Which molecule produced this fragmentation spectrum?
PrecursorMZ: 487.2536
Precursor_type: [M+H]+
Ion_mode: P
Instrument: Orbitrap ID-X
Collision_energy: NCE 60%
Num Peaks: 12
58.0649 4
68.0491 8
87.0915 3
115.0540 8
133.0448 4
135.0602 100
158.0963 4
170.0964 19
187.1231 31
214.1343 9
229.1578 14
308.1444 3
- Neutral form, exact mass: 486.2465
- Elemental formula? C26H35FN4O2S
- Count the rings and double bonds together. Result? 11
- Predicted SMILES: C1CN(S(C)(=O)=O)CCN1c1ccc(C2CN(C3CCc4cccc(F)c43)CC2N(C)C)cc1
